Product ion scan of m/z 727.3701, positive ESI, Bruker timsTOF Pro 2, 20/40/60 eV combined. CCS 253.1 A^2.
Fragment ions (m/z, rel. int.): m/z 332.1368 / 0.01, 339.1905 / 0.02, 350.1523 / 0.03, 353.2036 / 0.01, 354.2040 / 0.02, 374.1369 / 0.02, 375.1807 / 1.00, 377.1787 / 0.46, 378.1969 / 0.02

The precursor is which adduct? [2M+Na]+
Monoisotopic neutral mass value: 352.1918
Molecular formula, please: C19H29ClN2O2
